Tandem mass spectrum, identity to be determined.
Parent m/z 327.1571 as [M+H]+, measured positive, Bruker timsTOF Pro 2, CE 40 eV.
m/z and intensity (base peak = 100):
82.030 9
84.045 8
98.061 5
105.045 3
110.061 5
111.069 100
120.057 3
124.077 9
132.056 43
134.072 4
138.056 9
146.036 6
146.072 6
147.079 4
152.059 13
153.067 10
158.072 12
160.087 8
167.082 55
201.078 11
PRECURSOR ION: C16H19N6O2+
FORMULA: C16H18N6O2
SMILES: Cc1noc(C2COCCN2C2CN(c3ccncc3C#N)C2)n1
